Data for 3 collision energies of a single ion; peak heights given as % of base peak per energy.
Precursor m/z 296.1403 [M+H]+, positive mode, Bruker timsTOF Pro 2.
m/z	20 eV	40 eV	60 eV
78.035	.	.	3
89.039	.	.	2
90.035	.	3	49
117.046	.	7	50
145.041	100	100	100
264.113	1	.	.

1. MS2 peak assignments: 145.041 C8H5N2O+; 117.046 C7H5N2+; 90.035 C6H4N+
2. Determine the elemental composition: C17H17N3O2
3. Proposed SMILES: COCCc1ccccc1NC(=O)c1cnn2ccccc12
